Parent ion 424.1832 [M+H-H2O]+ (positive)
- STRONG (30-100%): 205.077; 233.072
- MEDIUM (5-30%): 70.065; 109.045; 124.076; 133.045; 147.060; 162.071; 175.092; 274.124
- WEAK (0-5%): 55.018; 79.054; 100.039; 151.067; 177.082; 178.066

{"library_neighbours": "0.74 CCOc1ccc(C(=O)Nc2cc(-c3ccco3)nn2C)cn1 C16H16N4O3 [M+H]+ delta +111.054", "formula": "C24H25F2N3O3", "fragments": "233.072 C12H10FN2O2+; 205.077 C11H10FN2O+; 175.092 C12H12F+", "diagnostic_ions": "109.045 = fluorobenzyl, 70.065 = pyrrolinium (proline/pyrrolidine immonium)", "smiles": "Cc1cc(-c2noc(CCC(=O)N3CCCC3CC(O)c3ccc(F)cc3)n2)ccc1F", "instrument": "Orbitrap ID-X", "collision_energy": "NCE 30%"}
